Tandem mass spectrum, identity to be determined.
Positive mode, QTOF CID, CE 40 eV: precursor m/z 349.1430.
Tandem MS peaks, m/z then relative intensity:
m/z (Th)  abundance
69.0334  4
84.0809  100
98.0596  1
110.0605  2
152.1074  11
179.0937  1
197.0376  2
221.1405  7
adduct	[M+H]+
formula	C17H21ClN4O2
smiles	O=C(CCCOc1ccccc1Cl)N1CCCC(n2cncn2)C1
name	4-(2-chlorophenoxy)-1-[3-(1H-1,2,4-triazol-1-yl)piperidin-1-yl]butan-1-one
